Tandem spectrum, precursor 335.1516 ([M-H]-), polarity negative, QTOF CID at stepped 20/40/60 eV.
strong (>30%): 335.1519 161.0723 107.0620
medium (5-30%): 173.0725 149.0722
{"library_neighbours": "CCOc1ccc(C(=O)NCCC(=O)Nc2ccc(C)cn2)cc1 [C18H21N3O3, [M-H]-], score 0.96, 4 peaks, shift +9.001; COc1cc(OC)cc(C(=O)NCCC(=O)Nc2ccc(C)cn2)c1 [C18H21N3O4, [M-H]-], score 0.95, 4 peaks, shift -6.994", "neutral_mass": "336.1586", "candidate_formulas": "C19H20N4O2 (+0.7 ppm), C13H25ClF4N2O (-0.8 ppm), C16H24ClF3N2 (+2.6 ppm); 44 CHNOPSFCl formulas within 10 ppm", "formula": "C19H20N4O2", "fragments": "173.0725 C10H9N2O-, 161.0723 C9H9N2O-, 149.0722 C8H9N2O-, 107.0620 C6H7N2-", "groups": "amide; benzene ring; pyridine; indole", "smiles": "Cc1ccc(NC(=O)CCNC(=O)c2cn(C)c3ccccc23)nc1"}
